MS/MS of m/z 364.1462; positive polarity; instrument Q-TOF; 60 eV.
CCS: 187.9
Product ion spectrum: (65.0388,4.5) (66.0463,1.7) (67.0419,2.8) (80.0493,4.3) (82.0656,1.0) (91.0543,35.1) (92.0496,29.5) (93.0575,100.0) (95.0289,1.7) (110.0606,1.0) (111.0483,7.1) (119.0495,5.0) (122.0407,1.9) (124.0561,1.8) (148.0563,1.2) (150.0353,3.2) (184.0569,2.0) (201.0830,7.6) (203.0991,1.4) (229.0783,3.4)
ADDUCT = [M+H]+
FORMULA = C21H18FN3O2
NAME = 3-(2,3-dihydro-1-benzofuran-3-yl)-1-(4-fluorophenyl)-1-[(pyridin-3-yl)methyl]urea
SMILES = N(C(=O)N(Cc1cccnc1)c1ccc(F)cc1)C1COc2ccccc21
